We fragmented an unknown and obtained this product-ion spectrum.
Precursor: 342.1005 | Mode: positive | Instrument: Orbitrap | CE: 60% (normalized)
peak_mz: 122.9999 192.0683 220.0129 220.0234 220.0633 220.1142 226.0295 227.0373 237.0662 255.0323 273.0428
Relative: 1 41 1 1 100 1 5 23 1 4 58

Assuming [M+H]+, subtracting the adduct gives 342.1005 - 1.0073 = 341.0932 Da for the neutral.
Even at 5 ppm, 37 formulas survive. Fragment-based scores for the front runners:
C15H19NO6S -0.2 ppm, 99%
C18H16ClN3O2 +0.3 ppm, 97%
C11H21ClF4NO2P -0.7 ppm, 99%
C17H16N3O3P +0.9 ppm, 97%
C16H12FN5O3 +2.4 ppm, 99%
Fragment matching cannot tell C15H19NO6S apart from C18H16ClN3O2; the correct formula is C18H16ClN3O2 (+0.3 ppm, RDBE 12).
Reading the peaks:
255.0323 C14H8ClN2O+, loss of morpholine (C4H9NO)
227.0373 C13H8ClN2+, loss of C5H9NO2
192.0683 C13H8N2+, loss of C5H9ClNO2
Explained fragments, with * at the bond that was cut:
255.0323 *C(=O)c1nc2ccccn2c1-c1ccc(Cl)cc1
227.0373 *c1nc2ccccn2c1-c1ccc(Cl)cc1
192.0683 *c1ccc(-c2c(*)nc3ccccn23)cc1
Identified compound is 4-[3-(4-CHLOROPHENYL)IMIDAZO[1,2-A]PYRIDINE-2-CARBONYL]MORPHOLINE; C18H16ClN3O2; O=C(c1nc2ccccn2c1-c1ccc(Cl)cc1)N1CCOCC1
